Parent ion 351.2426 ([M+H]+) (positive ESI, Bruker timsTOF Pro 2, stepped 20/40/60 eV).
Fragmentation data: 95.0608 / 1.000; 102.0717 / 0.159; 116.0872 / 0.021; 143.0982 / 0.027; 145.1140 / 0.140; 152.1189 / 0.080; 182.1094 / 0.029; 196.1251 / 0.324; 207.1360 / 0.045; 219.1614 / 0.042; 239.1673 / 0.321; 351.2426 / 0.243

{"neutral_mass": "350.2343", "formula": "C16H27FN8", "groups": "tertiary amine, pyrrolidine, pyrazole", "smiles": "c1cnn(C)c1CN1CC(F)CC1CN(C)Cc1nnnn1CCC"}
